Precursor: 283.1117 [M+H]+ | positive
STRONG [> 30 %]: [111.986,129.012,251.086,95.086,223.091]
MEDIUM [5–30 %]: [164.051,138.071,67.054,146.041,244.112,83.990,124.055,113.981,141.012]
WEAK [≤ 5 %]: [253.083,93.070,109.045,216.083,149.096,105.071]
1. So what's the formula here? C13H18N2O3S
2. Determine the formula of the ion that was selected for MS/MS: C13H19N2O3S+
3. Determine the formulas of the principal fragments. 251.086 C12H15N2O2S+, 223.091 C11H15N2OS+, 129.012 C4H5N2OS+, 111.986 C4H2NOS+, 95.086 C7H11+
4. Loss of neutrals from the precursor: CH4O (methanol) to 251.086
5. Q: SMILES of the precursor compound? s1cnc(C(=O)NCC2(C(=O)OC)CCCCC2)c1
6. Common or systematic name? methyl 1-{[(1,3-thiazol-4-yl)formamido]methyl}cyclohexane-1-carboxylate
7. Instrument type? Bruker timsTOF Pro 2
8. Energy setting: 20/40/60 eV combined
9. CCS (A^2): 161.4
